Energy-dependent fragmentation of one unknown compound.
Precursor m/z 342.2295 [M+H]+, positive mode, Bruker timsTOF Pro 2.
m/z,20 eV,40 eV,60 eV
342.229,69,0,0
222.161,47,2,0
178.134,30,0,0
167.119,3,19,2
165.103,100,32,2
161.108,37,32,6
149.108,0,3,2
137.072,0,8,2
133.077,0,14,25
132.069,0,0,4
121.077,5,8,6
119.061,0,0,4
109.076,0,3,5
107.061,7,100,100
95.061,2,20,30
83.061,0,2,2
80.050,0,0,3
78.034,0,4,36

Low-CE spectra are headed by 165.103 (C9H13N2O+); high-CE spectra are headed by 107.061 (C6H7N2+).
1. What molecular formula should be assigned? C19H27N5O
2. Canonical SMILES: Cn1cc(C2OCCCC2NC2CCN(c3ccccn3)CC2)cn1
